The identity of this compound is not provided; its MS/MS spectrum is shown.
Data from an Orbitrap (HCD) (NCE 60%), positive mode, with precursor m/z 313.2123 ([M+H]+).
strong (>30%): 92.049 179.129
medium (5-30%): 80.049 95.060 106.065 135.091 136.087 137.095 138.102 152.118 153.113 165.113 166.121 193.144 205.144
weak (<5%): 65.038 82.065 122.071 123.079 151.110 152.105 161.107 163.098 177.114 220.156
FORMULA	C17H24N6
SMILES	Cc1cc(N2CCN(Cc3ccncc3)CC2)nc(N(C)C)n1
